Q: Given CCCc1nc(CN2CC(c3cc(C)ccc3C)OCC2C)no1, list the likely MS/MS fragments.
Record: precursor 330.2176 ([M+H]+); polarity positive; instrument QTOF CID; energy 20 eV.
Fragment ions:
112.0874=4 C5H10N3+
119.0859=6 C9H11+
127.0869=6 C6H11N2O+
134.0972=5 C9H12N+
160.1125=4 C11H14N+
182.1293=15 C9H16N3O+
185.1080=3
197.1292=3 C10H17N2O2+
218.1547=100 C14H20NO+
243.1499=10
260.1763=22 C15H22N3O+
330.2181=33 C19H28N3O2+
